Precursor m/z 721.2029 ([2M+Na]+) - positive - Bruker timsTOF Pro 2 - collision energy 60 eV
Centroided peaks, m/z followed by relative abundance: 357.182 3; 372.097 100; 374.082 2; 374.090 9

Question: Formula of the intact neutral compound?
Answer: C14H18F3N3O2S
Question: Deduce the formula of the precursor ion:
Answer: C28H36F6N6NaO4S2+
